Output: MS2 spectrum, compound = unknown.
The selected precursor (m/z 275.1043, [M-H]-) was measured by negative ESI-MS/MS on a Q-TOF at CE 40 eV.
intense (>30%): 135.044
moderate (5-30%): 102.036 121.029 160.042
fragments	160.042 C9H6NO2-; 121.029 C7H5O2-; 102.036 C7H4N-
formula	C14H16N2O4
groups	ester; amide; lactam; methoxy; benzene ring
smiles	COC(=O)c1cccc(C(=O)NC2CC(=O)N(C)C2)c1
name	methyl 3-[(1-methyl-5-oxopyrrolidin-3-yl)carbamoyl]benzoate
